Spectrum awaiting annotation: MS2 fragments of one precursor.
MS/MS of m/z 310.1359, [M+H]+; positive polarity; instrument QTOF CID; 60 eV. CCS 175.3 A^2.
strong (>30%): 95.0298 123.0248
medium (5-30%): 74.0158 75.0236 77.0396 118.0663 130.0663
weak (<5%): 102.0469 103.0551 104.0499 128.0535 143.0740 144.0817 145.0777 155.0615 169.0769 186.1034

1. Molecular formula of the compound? C18H16FN3O
2. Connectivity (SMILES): Cc1nn(-c2ccccc2)c(C)c1NC(=O)c1ccccc1F
3. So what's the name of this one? N-(3,5-dimethyl-1-phenyl-1H-pyrazol-4-yl)-2-fluorobenzamide
